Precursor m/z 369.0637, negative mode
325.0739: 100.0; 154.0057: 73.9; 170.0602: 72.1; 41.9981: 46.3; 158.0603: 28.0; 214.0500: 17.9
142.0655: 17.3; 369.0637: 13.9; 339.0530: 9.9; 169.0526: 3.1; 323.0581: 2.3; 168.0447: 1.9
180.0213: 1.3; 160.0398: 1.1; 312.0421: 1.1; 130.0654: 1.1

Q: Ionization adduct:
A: [M-H]-
Q: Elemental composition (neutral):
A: C19H15ClN2O4
Q: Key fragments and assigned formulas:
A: 325.0739 C18H14ClN2O2-; 214.0500 C12H8NO3-; 170.0602 C11H8NO-; 158.0603 C10H8NO-; 154.0057 C7H5ClNO-; 142.0655 C10H8N-; 41.9981 CNO-
Q: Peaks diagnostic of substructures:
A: 41.9981 = cyanate
Q: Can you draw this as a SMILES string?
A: O=C(NC(Cc1cc(=O)[nH]c2ccccc12)C(=O)O)c1ccc(Cl)cc1
Q: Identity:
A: rebamipide
Q: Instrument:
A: Orbitrap ID-X
Q: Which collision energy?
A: NCE 15/20/60 merged
